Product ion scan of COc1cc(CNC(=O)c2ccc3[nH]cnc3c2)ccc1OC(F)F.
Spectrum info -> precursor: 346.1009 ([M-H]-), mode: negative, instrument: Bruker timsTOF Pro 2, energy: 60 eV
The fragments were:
115.030	20
116.039	100
136.041	18
138.037	5
142.039	2
166.031	9
186.038	5
Collision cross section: 183.2
